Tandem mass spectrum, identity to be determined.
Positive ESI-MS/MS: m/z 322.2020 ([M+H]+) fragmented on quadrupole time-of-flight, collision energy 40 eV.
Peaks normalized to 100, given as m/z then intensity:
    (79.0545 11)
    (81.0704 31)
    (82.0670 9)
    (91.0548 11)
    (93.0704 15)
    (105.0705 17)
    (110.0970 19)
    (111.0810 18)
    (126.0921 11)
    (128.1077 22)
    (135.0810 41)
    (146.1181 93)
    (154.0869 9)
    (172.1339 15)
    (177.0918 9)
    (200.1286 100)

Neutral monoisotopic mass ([M+H]+): 322.2020 - 1.0073 = 321.1947 Da
For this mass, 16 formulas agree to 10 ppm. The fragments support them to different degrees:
C11H27N7O2S +0.1 ppm, 80%
C18H27NO4 +2.2 ppm, 98%
C12H28N5O3P +5.4 ppm, 80%
C18H27NO4 explains the most fragment signal, so it is taken as the formula (+2.2 ppm, 6 rings plus double bonds).
Can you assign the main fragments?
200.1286 C10H18NO3+, loss of C8H10O
146.1181 C7H16NO2+, loss of C11H12O2
135.0810 C9H11O+, loss of C9H17NO3
128.1077 C7H14NO+, loss of C11H14O3
111.0810 C7H11O+, loss of C11H17NO3
110.0970 C7H12N+, loss of C11H16O4
105.0705 C8H9+, loss of C10H19NO4
93.0704 C7H9+, loss of C11H19NO4
81.0704 C6H9+, loss of C12H19NO4
Observed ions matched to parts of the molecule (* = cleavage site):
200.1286 *CCC(=O)N1CC(CO)C(CCO)C1
146.1181 *N1CC(CO)C(CCO)C1
135.0810 *COc1ccc(C)c(C)c1
105.0705 *c1ccc(C)c(C)c1
Result: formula C18H27NO4, SMILES Cc1ccc(OCCC(=O)N2CC(CO)C(CCO)C2)cc1C
